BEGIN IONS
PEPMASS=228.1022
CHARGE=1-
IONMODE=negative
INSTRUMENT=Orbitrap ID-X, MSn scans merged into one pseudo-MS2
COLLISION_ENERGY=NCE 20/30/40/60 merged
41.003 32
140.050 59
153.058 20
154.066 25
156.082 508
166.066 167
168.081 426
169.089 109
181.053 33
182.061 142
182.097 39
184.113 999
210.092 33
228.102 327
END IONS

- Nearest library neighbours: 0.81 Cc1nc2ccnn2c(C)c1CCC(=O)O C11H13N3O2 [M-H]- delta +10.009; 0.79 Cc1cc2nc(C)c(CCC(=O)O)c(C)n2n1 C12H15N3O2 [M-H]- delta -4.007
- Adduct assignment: [M-H]-
- Formulas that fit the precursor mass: C9H16ClN5 (+0.2 ppm), C9H15F4NO (+2.2 ppm), C14H15NO2 (-3.5 ppm), C6H17ClFN5O (-4.8 ppm); 6 CHNOPSFCl formulas within 5 ppm
- Best-fit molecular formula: C14H15NO2
- What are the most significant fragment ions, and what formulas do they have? 184.113 C13H14N-, 182.061 C12H8NO-, 168.081 C12H10N-, 166.066 C12H8N-, 156.082 C11H10N-
- Identify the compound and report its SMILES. O=C(O)CC1CCCc2c1[nH]c1ccccc21
